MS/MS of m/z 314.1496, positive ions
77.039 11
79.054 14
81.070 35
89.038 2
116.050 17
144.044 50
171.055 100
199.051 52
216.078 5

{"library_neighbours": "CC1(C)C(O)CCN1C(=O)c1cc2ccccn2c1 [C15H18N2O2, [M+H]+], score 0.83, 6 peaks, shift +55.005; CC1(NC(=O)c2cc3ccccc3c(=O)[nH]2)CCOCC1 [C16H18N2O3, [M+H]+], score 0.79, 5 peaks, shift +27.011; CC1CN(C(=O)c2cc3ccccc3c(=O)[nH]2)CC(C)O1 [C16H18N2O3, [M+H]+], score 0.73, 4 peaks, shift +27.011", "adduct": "[M+H]+", "neutral_mass": "313.1426", "candidate_formulas": "C17H19N3O3 (-1.0 ppm), C10H19N9OS (-3.2 ppm), C10H24N3O6P (+6.6 ppm), C14H29Cl2NS (+8.1 ppm); 35 CHNOPSFCl formulas within 10 ppm", "formula": "C17H19N3O3", "groups": "amide; alcohol; benzene ring", "smiles": "O=C(NCC1(O)CCCC1)c1cnc(Oc2ccccc2)cn1", "instrument": "Bruker timsTOF Pro 2", "collision_energy": "40 eV", "ccs": "180.2"}
